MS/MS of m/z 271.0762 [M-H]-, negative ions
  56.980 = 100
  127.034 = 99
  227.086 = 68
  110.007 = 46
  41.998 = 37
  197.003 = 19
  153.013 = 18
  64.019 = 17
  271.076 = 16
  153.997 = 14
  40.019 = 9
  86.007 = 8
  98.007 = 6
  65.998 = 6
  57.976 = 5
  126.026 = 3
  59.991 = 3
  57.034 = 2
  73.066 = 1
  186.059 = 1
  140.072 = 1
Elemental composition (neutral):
C11H16N2O4S
Diagnostic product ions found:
41.998 = cyanate
Give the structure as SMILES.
CC(C)(C)OC(=O)NCCc1nc(C(=O)O)cs1
Which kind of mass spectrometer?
Orbitrap ID-X, MSn scans merged into one pseudo-MS2
CE:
NCE 15/20/40/60 merged
